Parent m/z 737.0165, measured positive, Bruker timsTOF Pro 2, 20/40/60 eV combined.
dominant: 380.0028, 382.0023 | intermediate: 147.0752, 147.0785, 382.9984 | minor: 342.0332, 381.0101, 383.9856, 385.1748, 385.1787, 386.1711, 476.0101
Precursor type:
[2M+Na]+
Molecular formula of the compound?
C13H16BrN3O2S
Inferred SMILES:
Cc1cccc(S(=O)(=O)Nc2cc(C(C)C)n[nH]2)c1Br
